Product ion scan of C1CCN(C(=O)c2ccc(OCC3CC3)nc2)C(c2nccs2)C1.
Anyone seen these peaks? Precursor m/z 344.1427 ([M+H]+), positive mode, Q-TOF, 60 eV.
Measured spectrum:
strong (>30%): 94.0294 [C5H4NO+] 122.0243 [C6H4NO2+]
medium (5-30%): 84.0816 [C5H10N+]
weak (<5%): 66.0347 [C4H4N+] 86.0067 [C3H4NS+] 152.0539 [C8H10NS+]
